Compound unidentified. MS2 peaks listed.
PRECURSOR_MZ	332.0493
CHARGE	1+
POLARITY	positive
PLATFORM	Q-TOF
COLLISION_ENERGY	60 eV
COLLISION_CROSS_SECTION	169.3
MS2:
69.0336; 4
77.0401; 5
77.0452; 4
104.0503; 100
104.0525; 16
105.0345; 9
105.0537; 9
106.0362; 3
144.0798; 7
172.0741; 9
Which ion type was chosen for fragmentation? [M+H]+. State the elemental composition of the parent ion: C17H15ClNO2S+. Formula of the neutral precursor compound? C17H14ClNO2S. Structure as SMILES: Cc1oc(-c2ccccc2)nc1CS(=O)c1cccc(Cl)c1. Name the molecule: 4-[(3-chlorobenzenesulfinyl)methyl]-5-methyl-2-phenyl-1,3-oxazole.
